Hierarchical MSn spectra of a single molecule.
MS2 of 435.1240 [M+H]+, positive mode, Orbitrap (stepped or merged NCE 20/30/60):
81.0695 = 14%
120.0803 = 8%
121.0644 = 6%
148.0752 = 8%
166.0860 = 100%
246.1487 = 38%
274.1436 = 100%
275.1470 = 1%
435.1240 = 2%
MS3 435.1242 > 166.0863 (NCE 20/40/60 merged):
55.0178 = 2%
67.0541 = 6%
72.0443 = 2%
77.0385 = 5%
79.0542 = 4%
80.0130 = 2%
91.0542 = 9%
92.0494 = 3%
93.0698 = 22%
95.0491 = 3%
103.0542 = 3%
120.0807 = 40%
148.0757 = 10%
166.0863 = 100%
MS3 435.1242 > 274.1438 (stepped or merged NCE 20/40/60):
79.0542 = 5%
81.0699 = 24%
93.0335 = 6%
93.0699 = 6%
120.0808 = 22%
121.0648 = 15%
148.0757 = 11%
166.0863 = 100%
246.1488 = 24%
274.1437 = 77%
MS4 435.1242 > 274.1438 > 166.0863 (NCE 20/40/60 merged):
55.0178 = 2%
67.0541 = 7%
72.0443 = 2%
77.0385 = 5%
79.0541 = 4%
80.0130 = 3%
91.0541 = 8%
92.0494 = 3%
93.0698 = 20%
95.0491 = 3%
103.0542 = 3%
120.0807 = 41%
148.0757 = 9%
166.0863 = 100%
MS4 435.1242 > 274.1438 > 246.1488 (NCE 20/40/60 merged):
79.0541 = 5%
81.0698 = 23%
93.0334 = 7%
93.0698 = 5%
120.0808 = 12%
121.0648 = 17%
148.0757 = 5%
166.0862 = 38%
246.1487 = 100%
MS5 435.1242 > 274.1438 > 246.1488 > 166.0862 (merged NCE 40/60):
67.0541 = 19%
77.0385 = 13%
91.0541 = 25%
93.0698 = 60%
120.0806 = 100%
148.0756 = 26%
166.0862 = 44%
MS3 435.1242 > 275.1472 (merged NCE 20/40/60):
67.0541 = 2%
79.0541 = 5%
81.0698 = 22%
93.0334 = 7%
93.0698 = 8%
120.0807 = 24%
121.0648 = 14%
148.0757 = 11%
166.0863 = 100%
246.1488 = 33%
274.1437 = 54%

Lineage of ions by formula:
C22H25Cl2N2O3+ -(C13H13Cl2NO)-> C9H12NO2+
C22H25Cl2N2O3+ -(C6H5Cl2N)-> C16H20NO3+ -(C7H8O)-> C9H12NO2+
C22H25Cl2N2O3+ -(C6H5Cl2N)-> C16H20NO3+ -(CO)-> C15H20NO2+ -(C6H8)-> C9H12NO2+
1. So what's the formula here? C22H24Cl2N2O3
2. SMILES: O=C(Nc1ccc(Cl)c(Cl)c1)C1CCC(N2C(=O)C3C4CCC(C4)C3C2=O)CC1
3. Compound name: N-(3,4-dichlorophenyl)-4-(1,3-dioxooctahydro-2H-4,7-methanoisoindol-2-yl)cyclohexanecarboxamide
